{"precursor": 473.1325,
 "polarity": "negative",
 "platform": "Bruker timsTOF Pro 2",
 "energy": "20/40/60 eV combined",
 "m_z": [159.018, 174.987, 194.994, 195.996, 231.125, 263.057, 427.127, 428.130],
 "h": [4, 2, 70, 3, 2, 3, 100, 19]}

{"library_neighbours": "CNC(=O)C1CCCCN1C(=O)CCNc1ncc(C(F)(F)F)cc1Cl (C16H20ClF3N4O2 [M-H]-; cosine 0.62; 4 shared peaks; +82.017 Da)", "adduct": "[M+HCOO]-", "candidate_formulas": "C18H20ClF3N6O (+0.9 ppm), C19H31Cl2FO3S (-2.8 ppm), C15H18F2N8O5 (-5.9 ppm); 236 CHNOPSFCl formulas within 10 ppm", "formula": "C18H20ClF3N6O", "precursor_ion": "C19H21ClF3N6O3-", "fragments": "427.127 C18H19ClF3N6O-, 194.994 C6H3ClF3N2-, 159.018 C6H2F3N2-", "rdbe": "10", "smiles": "C(=O)(NCc1nnc2n1CCC2)C1CCN(c2ncc(C(F)(F)F)cc2Cl)CC1"}
